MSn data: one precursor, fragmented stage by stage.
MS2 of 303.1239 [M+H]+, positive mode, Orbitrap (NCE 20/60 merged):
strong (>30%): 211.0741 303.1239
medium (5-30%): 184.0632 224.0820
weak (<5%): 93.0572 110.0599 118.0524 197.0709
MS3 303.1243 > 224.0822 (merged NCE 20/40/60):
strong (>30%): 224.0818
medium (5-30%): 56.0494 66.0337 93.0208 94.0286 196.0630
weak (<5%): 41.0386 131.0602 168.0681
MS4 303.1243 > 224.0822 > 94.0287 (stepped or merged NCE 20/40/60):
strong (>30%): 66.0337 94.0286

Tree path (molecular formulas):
C18H15N4O+ -(C5H5N)-> C13H10N3O+
Formula: C18H14N4O
Record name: 4-([1,3]oxazolo[4,5-b]pyridin-2-yl)-N-(pyridin-2-ylmethyl)aniline
Propose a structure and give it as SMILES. c1ccc(CNc2ccc(-c3nc4ncccc4o3)cc2)nc1
